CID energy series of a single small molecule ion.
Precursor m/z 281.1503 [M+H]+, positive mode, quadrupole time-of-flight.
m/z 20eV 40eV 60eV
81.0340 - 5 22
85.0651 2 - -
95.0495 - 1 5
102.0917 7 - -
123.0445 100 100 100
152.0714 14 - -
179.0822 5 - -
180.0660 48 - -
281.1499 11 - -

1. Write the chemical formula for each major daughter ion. 180.0660 C9H10NO3+, 152.0714 C8H10NO2+, 123.0445 C7H7O2+, 81.0340 C5H5O+
2. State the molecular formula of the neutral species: C14H20N2O4
3. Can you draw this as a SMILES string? Cc1cc(C(=O)NCC(=O)NC2(C)CCOC2)c(C)o1
